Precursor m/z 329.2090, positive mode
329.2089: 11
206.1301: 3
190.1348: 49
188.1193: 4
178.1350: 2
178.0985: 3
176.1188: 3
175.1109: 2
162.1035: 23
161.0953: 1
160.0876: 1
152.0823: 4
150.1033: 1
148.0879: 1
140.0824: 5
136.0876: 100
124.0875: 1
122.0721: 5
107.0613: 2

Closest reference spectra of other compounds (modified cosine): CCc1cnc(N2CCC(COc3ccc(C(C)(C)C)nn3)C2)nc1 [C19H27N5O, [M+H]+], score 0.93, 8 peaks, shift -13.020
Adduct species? [M+H]+
Formulas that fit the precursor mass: C17H24N6O (+1.7 ppm), C14H25FN6O2 (-1.8 ppm), C15H29N4O2P (-3.3 ppm), C11H26F2N6O3 (-5.2 ppm), C19H33ClS (+7.8 ppm); 26 CHNOPSFCl formulas within 10 ppm
What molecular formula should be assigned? C17H24N6O
Deduced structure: CCc1cc(N2CCC(Nc3cc(C)nc(CO)n3)CC2)ncn1
MS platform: Bruker timsTOF Pro 2
Which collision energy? 40 eV
CCS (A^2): 178.5
